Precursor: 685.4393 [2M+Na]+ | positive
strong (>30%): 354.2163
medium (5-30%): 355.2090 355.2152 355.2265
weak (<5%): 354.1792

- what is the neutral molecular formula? C19H29N3O2
- MS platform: Bruker timsTOF Pro 2
- CE: 20 eV
- CCS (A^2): 250.3
